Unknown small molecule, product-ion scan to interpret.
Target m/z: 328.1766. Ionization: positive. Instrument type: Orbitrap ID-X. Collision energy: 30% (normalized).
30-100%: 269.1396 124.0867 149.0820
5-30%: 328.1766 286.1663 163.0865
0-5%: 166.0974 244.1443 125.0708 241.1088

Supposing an [M+H]+ ion, M works out to 328.1766 - 1.0073 = 327.1693 Da.
14 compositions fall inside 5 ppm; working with C17H21N5O2 (-0.6 ppm; RDBE 10).
Main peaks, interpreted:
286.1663 C15H20N5O+, loss of ketene (C2H2O)
269.1396 C15H17N4O+, loss of C2H5NO
163.0865 C9H11N2O+, loss of C8H11N3O
149.0820 C7H9N4+, loss of C10H13NO2
124.0867 C6H10N3+, loss of C11H12N2O2
Which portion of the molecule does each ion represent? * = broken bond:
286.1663 *N=C(Nc1ccc(OCC)cc1)Nc1nc(C)cc(C)n1
163.0865 *N=C(*)Nc1ccc(OCC)cc1
149.0820 *N=C(*)Nc1nc(C)cc(C)n1
124.0867 *Nc1nc(C)cc(C)n1
Record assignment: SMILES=CCOc1ccc(NC(=NC(C)=O)Nc2nc(C)cc(C)n2)cc1; formula=C17H21N5O2
